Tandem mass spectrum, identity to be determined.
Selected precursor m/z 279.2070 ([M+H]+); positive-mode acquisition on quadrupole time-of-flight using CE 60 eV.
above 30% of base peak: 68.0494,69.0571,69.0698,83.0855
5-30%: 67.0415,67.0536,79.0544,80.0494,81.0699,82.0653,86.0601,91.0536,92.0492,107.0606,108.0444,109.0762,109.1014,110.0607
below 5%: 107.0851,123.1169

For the [M+H]+ case the neutral comes to 279.2070 - 1.0073 = 278.1997 Da.
8 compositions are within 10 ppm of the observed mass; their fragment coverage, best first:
C16H26N2O2 +1.1 ppm, 100%
C9H23FN8O +6.6 ppm, 75%
C9H26N8S -1.4 ppm, 70%
C14H25F3N2 +9.8 ppm, 70%
C13H27FN2O3 -3.0 ppm, 46%
Highest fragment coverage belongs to C16H26N2O2, which deviates by +1.1 ppm and has RDBE 5.
Diagnostic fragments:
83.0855 C6H11+, loss of C10H16N2O2
82.0653 C5H8N+, loss of C11H19NO2
69.0698 C5H9+, loss of C11H18N2O2
69.0571 C4H7N+, loss of C12H20NO2
68.0494 C4H6N+, loss of C12H21NO2
Best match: CC1CC(C(=O)N2CCC(O)(CC#N)C2)CC(C)(C)C1 [C16H26N2O2]
